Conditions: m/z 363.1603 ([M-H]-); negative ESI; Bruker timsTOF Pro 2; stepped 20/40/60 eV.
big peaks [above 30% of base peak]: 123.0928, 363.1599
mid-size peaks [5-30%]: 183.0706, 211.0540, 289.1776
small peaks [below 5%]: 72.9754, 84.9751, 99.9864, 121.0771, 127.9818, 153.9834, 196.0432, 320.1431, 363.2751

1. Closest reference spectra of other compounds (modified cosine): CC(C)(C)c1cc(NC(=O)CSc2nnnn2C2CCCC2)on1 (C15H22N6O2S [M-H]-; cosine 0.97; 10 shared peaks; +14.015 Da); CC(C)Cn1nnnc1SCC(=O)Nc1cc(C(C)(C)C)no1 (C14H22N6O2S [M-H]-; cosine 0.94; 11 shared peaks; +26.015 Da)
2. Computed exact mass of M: 364.1681
3. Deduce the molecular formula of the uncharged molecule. C16H24N6O2S
4. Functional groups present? amide, thioether
5. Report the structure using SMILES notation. CC(C)(C)c1cc(NC(=O)CSc2nnnn2C2CCCCC2)on1
6. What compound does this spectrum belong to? N-(3-tert-butyl-1,2-oxazol-5-yl)-2-[(1-cyclohexyl-1H-1,2,3,4-tetrazol-5-yl)sulfanyl]acetamide
